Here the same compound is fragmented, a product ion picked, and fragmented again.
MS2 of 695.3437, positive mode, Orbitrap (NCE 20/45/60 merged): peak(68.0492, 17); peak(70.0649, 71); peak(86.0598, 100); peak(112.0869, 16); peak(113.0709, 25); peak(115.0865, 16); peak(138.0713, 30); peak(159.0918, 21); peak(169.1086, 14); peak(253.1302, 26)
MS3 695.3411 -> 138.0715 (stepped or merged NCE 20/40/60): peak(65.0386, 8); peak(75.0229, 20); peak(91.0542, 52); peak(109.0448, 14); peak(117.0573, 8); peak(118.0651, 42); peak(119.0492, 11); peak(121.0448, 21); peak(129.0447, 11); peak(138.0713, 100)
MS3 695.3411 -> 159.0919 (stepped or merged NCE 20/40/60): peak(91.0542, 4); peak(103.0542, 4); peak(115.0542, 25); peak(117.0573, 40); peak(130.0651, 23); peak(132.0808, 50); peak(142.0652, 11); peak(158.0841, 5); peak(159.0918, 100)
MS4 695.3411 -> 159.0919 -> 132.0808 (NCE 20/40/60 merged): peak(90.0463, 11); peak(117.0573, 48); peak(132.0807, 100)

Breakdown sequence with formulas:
C33H44FN10O6+ -(C25H35N9O6)-> C8H9FN+
C33H44FN10O6+ -(C23H33FN8O6)-> C10H11N2+ -(CHN)-> C9H10N+
What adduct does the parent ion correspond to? [M+H]+. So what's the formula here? C33H43FN10O6. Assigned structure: NC(=O)C(Cc1c[nH]c2ccccc12)NC(=O)CNC(=O)C(CCCN=C(N)N)NC(=O)C1CC(O)CN1C(=O)C(N)Cc1ccc(F)cc1. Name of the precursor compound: Nemifitide.
